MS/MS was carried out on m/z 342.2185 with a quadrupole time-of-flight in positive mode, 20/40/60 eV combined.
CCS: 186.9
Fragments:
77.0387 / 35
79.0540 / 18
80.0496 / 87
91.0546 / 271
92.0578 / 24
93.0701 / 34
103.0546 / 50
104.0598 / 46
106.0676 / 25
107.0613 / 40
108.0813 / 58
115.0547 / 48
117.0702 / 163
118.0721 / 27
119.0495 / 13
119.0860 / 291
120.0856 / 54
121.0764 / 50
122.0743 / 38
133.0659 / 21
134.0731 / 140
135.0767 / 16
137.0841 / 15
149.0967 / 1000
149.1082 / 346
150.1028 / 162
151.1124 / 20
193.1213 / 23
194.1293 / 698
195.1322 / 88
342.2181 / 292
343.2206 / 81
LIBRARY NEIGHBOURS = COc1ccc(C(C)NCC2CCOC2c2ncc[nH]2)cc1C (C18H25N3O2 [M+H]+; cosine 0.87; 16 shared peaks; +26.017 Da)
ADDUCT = [M+H]+
FORMULA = C20H27N3O2
RDBE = 9
GROUPS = methoxy; urea; benzene ring; pyridine
SMILES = CCC(c1ccncc1)N(C)C(=O)NC(C)c1cc(C)ccc1OC
